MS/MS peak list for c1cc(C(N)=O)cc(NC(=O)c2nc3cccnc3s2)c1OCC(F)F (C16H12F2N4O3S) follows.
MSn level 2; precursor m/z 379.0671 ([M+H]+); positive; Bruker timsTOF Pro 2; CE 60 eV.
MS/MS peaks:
strong (>30%): 135.0014 [C6H3N2S+]. medium (5-30%): 103.0295 [C6H3N2+], 107.9904, 134.0241 [C7H4NO2+], 137.0177, 162.0185, 162.9967, 163.0513, 170.0407 [C8H6F2NO+], 226.0337. weak (<5%): 106.0299, 124.0200, 126.0354, 152.0148, 153.0119, 280.0178 [C14H6N3O2S+].
